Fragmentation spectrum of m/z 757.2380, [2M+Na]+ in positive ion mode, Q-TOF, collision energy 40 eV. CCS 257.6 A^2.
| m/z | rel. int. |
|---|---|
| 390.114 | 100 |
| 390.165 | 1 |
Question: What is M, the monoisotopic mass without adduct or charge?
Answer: 367.1242
Question: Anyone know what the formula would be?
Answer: C21H21NO3S
Question: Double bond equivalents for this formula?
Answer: 12
